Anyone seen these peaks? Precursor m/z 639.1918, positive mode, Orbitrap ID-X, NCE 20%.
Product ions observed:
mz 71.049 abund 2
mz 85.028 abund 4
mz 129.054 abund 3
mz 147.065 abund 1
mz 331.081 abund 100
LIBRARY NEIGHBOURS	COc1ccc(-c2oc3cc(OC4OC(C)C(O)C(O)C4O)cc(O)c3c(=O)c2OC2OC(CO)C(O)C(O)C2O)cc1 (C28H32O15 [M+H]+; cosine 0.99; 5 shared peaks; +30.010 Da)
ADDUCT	[M+H]+
CANDIDATE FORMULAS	C29H34O16 (-0.3 ppm), C24H34ClF3N8O3S2 (+1.5 ppm), C36H31ClN2O7 (+4.0 ppm); 537 CHNOPSFCl formulas within 5 ppm
FORMULA	C29H34O16
FRAGMENTS	331.081 C17H15O7+; 129.054 C6H9O3+; 85.028 C4H5O2+
CLASS	Phenylpropanoids and polyketides / Flavonoids
SMILES	COc1cc(O)c2c(=O)c(OC3OC(COC4OC(C)C(O)C(O)C4O)C(O)C(O)C3O)c(-c3ccc(OC)c(O)c3)oc2c1
NAME	Ombuoside
MAIN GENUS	Gynostemma
